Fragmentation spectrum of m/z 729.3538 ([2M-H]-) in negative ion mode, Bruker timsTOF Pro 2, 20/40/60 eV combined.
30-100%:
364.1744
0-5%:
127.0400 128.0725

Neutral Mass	365.1803
Formula	C20H25F2NO3
Fragments	128.0725 C6H10NO2-
Name	2-[1-({3-[(2,4-difluorophenyl)methyl]-3-hydroxy-8-azabicyclo[3.2.1]octan-8-yl}methyl)cyclopropyl]acetic acid
Smiles	O=C(O)CC1(CN2C3CCC2CC(O)(Cc2ccc(F)cc2F)C3)CC1
